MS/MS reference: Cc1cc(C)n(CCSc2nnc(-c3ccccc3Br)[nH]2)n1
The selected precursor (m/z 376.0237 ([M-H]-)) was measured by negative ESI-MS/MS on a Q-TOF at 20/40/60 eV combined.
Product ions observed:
strong (>30%): 78.920 [Br-] 95.062 [C5H7N2-] 253.940 [C8H5BrN3S-] 279.955 [C10H7BrN3S-] 376.025 [C15H15BrN5S-]
medium (5-30%): 221.966 [C8H5BrN3-] 224.924
weak (<5%): 142.041 [C8H4N3-] 252.934 [C8H4BrN3S-]
